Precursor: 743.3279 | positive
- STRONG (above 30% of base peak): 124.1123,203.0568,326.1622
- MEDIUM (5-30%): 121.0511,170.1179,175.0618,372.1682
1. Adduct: [2M+H]+
2. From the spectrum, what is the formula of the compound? C18H21N5O4
3. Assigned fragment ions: 326.1622 C17H20N5O2+, 203.0568 C9H7N4O2+, 175.0618 C8H7N4O+, 124.1123 C8H14N+, 121.0511 C5H5N4+
4. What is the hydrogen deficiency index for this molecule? 11
5. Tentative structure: O=C(O)C1CC2CCCCC2N1C(=O)CCc1nc(-c2ncccn2)no1
6. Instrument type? Bruker timsTOF Pro 2
7. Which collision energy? 60 eV
8. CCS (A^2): 268.2
